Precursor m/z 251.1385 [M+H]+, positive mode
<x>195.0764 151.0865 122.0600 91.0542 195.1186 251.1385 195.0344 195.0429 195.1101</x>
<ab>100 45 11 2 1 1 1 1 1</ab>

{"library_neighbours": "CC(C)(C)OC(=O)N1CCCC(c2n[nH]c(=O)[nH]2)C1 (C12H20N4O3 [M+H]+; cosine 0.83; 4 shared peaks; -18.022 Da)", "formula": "C13H18N2O3", "fragments": "195.0764 C9H11N2O3+, 151.0865 C8H11N2O+, 122.0600 C7H8NO+", "smiles": "CC(C)(C)OC(=O)N1CCc2[nH]c(=O)ccc2C1", "instrument": "Orbitrap ID-X", "collision_energy": "NCE 30"}
